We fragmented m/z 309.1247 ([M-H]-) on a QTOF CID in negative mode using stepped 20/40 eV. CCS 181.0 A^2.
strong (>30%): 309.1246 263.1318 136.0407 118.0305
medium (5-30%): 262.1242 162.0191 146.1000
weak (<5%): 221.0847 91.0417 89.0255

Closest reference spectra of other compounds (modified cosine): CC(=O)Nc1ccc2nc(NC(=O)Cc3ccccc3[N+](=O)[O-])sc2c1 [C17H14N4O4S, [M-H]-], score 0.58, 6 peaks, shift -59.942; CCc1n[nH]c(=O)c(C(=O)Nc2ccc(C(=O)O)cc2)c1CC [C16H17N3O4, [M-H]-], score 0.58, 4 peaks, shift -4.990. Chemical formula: C18H18N2O3. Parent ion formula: C18H17N2O3-. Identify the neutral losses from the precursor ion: NO2 (a nitro radical) to 263.1318. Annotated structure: O=C(Cc1ccccc1[N+](=O)[O-])Nc1cccc2c1CCCC2.
